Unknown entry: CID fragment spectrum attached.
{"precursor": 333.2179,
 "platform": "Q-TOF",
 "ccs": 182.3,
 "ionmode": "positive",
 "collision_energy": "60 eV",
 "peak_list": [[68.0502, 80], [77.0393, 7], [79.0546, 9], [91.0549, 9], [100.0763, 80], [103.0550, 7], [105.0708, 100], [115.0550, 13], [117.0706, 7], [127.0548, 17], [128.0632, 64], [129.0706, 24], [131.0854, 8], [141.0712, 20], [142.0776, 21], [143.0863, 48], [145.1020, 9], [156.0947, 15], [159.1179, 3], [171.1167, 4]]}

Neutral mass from [M+H]+: 333.2179 - 1.0073 = 332.2106 Da.
Filtering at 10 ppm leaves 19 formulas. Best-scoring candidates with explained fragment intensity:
C19H28N2O3 +1.9 ppm, 100%
C17H25FN6 -5.6 ppm, 85%
C14H26F2N6O -9.0 ppm, 74%
C15H24N8O +10.0 ppm, 100%
No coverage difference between C19H28N2O3 and C15H24N8O was observed; formula = C19H28N2O3 (+1.9 ppm, RDBE 7).
Explaining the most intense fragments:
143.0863 C11H11+, loss of C8H18N2O3
128.0632 C10H8+, loss of C9H21N2O3
105.0708 C8H9+, loss of C11H20N2O3
100.0763 C5H10NO+, loss of C14H19NO2
68.0502 C4H6N+, loss of C15H23NO3
Substructure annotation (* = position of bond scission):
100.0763 *C1CC(OC)CN1
68.0502 *C1CNC(*)C1
The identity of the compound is Cc1ccccc1C1(CNC(=O)C2CC(OC)CN2)CCOCC1, formula C19H28N2O3.
